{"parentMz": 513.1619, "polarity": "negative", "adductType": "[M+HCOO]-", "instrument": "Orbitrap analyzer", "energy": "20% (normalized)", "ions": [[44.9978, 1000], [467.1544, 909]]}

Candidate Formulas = C17H25N8O6P (+0.5 ppm), C24H23ClF2N6 (-0.8 ppm), C19H34ClF4O2PS (-1.0 ppm), C22H28O11 (+1.1 ppm), C19H20N10O5 (+4.0 ppm); 159 CHNOPSFCl formulas within 5 ppm
Formula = C22H28O11
Precursor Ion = C23H29O13-
Fragments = 467.1544 C22H27O11-, 44.9978 CHO2-
Class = Benzopyrans / 1-benzopyrans
Np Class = Polyketides > Chromanes > Chromones
Name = Prim-O-glucosylcimifugin
Smiles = COc1c2c(cc3oc(COC4OC(CO)C(O)C(O)C4O)cc(=O)c13)OC(C(C)(C)O)C2
Reported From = Saposhnikovia divaricata
